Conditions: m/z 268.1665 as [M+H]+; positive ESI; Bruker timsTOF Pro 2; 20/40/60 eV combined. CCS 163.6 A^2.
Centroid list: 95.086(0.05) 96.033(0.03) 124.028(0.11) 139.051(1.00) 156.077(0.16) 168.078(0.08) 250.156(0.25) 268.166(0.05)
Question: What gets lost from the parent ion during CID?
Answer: H2O (water) to 250.156
Question: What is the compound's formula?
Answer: C13H21N3O3
Question: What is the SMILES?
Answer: COc1cc(C(=O)NCC2CCCCC2O)nn1C
